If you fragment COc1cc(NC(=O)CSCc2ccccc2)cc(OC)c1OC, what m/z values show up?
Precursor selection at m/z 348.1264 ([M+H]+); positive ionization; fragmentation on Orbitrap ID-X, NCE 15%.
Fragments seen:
184.0966:1.00, 91.0540:0.78, 348.1253:0.42, 137.0418:0.17, 196.0966:0.13, 257.0713:0.13, 270.0793:0.10, 169.0733:0.07
